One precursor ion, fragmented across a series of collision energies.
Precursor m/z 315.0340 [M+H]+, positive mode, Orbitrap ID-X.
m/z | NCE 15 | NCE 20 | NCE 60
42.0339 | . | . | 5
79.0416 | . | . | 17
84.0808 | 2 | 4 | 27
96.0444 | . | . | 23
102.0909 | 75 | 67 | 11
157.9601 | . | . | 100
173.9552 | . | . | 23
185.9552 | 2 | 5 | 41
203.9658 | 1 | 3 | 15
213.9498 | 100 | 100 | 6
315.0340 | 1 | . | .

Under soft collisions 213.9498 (C7H5BrNO2+) leads; under hard collisions 157.9601 (C5H5BrN+) leads.
Formula	C12H15BrN2O3
Smiles	CCC1(O)CN(C(=O)Cn2cc(Br)ccc2=O)C1
